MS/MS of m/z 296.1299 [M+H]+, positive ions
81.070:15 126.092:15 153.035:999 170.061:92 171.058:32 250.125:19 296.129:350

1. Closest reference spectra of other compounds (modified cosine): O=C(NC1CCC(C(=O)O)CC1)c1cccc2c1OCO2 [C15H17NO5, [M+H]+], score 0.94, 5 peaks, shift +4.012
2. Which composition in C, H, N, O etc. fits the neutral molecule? C15H18FNO4
3. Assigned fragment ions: 170.061 C8H9FNO2+; 153.035 C8H6FO2+
4. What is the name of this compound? 4-(5-fluoro-2-methoxybenzamido)cyclohexane-1-carboxylic acid
5. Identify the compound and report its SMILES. COc1ccc(F)cc1C(=O)NC1CCC(C(=O)O)CC1
6. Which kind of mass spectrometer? Bruker timsTOF Pro 2
7. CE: 20 eV
8. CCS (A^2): 164.8
